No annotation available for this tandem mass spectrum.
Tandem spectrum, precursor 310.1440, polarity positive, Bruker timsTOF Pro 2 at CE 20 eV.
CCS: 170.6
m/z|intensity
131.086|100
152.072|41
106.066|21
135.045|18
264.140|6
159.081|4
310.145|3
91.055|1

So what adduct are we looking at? [M+H]+
Which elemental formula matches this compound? C19H19NO3
Structure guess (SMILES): O=C(NC(C(=O)O)c1ccccc1)C1CCc2ccccc2C1
